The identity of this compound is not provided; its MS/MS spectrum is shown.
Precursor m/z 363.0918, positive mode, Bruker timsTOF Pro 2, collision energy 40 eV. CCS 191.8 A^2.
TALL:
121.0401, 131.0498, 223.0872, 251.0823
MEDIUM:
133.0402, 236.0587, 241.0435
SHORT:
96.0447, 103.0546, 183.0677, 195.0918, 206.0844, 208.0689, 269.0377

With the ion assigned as [M+H]+, the free molecule has mass 363.0918 - 1.0073 = 362.0845.
Mass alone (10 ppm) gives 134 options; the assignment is C19H14N4O2S, error +2.1 ppm, RDBE 15.
Fragment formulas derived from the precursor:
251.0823 C15H11N2O2+, loss of C4H4N2S
241.0435 C13H9N2OS+, loss of C6H6N2O
236.0587 C14H8N2O2+, loss of C5H7N2S
223.0872 C14H11N2O+, loss of C5H4N2OS
195.0918 C13H11N2+, loss of C6H4N2O2S
131.0498 C9H7O+, loss of C10H8N4OS
121.0401 C6H5N2O+, loss of C13H10N2OS
Candidate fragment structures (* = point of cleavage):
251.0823 *Cc1c(C(=O)Nc2ccncc2)oc2ccccc12
241.0435 *c1oc2ccccc2c1CSc1ncccn1
236.0587 *c1c(C(=O)Nc2ccncc2)oc2ccccc12
131.0498 *Cc1c(*)oc2ccccc12
Hence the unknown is O=C(Nc1ccncc1)c1oc2ccccc2c1CSc1ncccn1, corresponding to C19H14N4O2S.
